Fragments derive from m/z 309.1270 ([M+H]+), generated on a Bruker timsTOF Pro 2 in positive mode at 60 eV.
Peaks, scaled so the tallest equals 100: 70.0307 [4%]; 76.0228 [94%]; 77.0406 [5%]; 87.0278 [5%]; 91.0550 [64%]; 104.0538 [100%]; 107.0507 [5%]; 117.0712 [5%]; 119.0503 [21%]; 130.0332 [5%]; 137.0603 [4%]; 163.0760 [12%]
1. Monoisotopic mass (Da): 308.1195
2. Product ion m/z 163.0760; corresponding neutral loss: C5H10N2OS
3. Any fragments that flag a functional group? 107.0507 = hydroxybenzyl; 91.0550 = benzyl/tropylium
4. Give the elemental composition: C15H20N2O3S
5. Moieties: urea; thioether; benzene ring
6. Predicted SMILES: C1COc2cc(CCNC(=O)N3CCSCC3)ccc2O1
